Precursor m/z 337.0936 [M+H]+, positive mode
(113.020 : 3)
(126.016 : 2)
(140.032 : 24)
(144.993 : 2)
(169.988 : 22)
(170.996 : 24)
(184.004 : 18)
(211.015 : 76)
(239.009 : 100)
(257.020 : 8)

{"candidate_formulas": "C9H13F5N4O4 (+1.9 ppm), C15H14F2N4OS (+2.0 ppm), C8H18ClFN4O7 (+4.5 ppm), C19H19Cl2F (+4.6 ppm), C15H17FN4S2 (-4.6 ppm); 93 CHNOPSFCl formulas within 10 ppm", "formula": "C15H14F2N4OS", "precursor_ion": "C15H15F2N4OS+", "fragments": "257.020 C13H6FN2OS+, 239.009 C10H5F2N2OS+, 211.015 C9H5F2N2S+", "smiles": "CCN(CCC#N)C(=O)c1csc(Nc2cc(F)cc(F)c2)n1", "instrument": "Bruker timsTOF Pro 2", "collision_energy": "40 eV", "ccs": "175.2"}
